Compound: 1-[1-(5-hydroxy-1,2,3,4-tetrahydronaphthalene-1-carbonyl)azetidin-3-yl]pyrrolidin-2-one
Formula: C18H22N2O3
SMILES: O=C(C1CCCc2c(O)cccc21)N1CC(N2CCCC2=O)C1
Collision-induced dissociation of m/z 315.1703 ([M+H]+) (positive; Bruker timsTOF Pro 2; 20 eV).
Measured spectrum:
mz_array: [315.1709,147.0814,142.0870,141.1032,124.0764,98.0611]
intensity_array: [100,19,76,17,20,4]
CCS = 174.9
